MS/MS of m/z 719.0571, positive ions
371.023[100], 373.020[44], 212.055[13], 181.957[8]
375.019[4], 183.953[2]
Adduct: [2M+Na]+
Formula: C16H13ClN2O3S
Instrument: Bruker timsTOF Pro 2
Collision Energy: 40 eV
Ccs: 250.4
